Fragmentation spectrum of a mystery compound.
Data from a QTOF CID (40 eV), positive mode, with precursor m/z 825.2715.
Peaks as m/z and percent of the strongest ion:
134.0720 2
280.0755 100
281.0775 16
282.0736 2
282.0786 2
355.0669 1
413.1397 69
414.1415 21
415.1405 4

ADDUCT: [2M+H]+
NEUTRAL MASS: 412.1318
FORMULA: C19H20N6O3S
GROUPS: amide; sulfonamide; benzene ring; imidazole
SMILES: CCn1c(CCC(=O)Nc2nc3ccccc3[nH]2)nc2cc(S(N)(=O)=O)ccc21
